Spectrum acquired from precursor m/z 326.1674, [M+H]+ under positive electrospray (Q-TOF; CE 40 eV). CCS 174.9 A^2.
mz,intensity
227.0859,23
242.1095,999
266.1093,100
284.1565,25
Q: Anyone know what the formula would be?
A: C19H20FN3O
Q: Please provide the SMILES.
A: CC(=O)Nc1c(C)cccc1-c1nc2ccc(F)cc2n1C(C)C
Q: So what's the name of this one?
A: N-{2-[6-fluoro-1-(propan-2-yl)-1H-1,3-benzodiazol-2-yl]-6-methylphenyl}acetamide
